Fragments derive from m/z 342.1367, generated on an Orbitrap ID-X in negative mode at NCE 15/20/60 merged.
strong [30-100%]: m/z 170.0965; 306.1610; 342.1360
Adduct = [M+Cl]-
Formula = C19H21N3O
Fragments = 306.1610 C19H20N3O-; 170.0965 C12H12N-
Smiles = CC(C)c1cc(C(=O)NCCn2cccc2)c2ccccc2n1
